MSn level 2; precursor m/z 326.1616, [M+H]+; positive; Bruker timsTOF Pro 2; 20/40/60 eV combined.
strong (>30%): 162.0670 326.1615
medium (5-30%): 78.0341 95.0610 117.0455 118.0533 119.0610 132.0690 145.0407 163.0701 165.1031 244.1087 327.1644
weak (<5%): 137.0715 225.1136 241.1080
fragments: 162.0670 C8H8N3O+, 119.0610 C7H7N2+, 118.0533 C7H6N2+
formula: C17H19N5O2
smiles: Cn1cc(C2OCCCC2NC(=O)c2cccc3nccn23)cn1
